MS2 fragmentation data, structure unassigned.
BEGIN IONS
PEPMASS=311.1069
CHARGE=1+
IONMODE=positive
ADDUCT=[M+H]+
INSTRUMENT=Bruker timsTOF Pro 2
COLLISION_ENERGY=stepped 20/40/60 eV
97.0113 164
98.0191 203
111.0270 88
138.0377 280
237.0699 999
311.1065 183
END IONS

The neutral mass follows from [M+H]+ as 311.1069 - 1.0073 = 310.0996 Da.
Elemental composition C14H18N2O4S (+2.9 ppm, RDBE 7), picked from 55 formulas within 10 ppm.
MS2 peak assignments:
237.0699 C11H13N2O2S+, loss of C3H6O2 (methyl acetate or propionic acid)
138.0377 C7H8NS+, loss of C7H11NO4
111.0270 C6H7S+, loss of C8H12N2O4
Suggested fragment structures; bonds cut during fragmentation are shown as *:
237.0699 *C(C)(C)c1csc(CN2C(=O)CCC2=O)n1
138.0377 *Cc1nc(C(*)(C)C)cs1
Taken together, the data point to CCOC(=O)C(C)(C)c1csc(CN2C(=O)CCC2=O)n1 (C14H18N2O4S).
